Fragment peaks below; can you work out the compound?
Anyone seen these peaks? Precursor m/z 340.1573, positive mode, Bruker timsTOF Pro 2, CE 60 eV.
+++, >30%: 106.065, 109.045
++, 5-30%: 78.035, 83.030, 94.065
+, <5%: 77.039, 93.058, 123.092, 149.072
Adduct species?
[M+H]+
Neutral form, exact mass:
339.1495
Fragment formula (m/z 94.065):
C6H8N+
Elemental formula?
C18H18FN5O
Putative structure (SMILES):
C(=O)(NCCc1ccccn1)Nc1ccnn1Cc1ccc(F)cc1
Identity:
3-{1-[(4-fluorophenyl)methyl]-1H-pyrazol-5-yl}-1-[2-(pyridin-2-yl)ethyl]urea
